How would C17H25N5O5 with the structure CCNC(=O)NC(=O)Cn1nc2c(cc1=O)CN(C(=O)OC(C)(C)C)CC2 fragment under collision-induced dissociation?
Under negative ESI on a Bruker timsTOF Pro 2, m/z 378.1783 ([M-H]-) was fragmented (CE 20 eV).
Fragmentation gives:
0-5%: m/z 189.053, 135.055 [C7H7N2O-], 308.149, 190.063 [C9H8N3O2-]
5-30%: m/z 237.089, 148.052 [C7H6N3O-], 236.116 [C10H14N5O2-]
30-100%: m/z 307.141 [C14H19N4O4-], 206.081, 378.177 [C17H24N5O5-], 277.118 [C14H17N2O4-], 264.135 [C13H18N3O3-], 290.114 [C14H16N3O4-]
